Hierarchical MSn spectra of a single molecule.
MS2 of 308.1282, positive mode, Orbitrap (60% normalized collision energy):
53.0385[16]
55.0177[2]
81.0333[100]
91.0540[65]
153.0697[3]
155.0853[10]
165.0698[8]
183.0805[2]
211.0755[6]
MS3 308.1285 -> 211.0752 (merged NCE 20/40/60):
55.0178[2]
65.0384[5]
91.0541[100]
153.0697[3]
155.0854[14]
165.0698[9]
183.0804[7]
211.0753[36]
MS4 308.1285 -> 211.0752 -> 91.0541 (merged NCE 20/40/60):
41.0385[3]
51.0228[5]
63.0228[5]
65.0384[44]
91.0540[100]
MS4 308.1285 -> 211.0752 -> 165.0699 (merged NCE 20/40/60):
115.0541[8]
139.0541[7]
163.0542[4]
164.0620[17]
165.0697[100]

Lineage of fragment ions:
C19H18NO3+ -(C5H7NO)-> C14H11O2+ -(C7H4O2)-> C7H7+
C19H18NO3+ -(C5H7NO)-> C14H11O2+ -(CH2O2)-> C13H9+
1. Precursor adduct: [M+H]+
2. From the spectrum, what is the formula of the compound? C19H17NO3
3. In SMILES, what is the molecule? O=C(NCc1ccco1)c1cccc(OCc2ccccc2)c1
4. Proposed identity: 3-(benzyloxy)-N-(2-furylmethyl)benzamide
